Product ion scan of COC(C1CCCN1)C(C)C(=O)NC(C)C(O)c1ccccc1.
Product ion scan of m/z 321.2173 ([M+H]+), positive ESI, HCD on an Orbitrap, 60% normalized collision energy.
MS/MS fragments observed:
55.0540:3 = C4H7+
56.0492:10 = C3H6N+
67.0539:15 = C5H7+
69.0331:7 = C4H5O+
70.0648:3 = C4H8N+
82.0648:4 = C5H8N+
91.0539:6 = C7H7+
93.0695:5 = C7H9+
95.0851:40 = C7H11+
110.0960:35 = C7H12N+
114.0910:3 = C6H12NO+
115.0538:17 = C9H7+
117.0695:79 = C9H9+
134.0960:100 = C9H12N+
138.0909:51 = C8H12NO+
170.1173:7 = C9H16NO2+
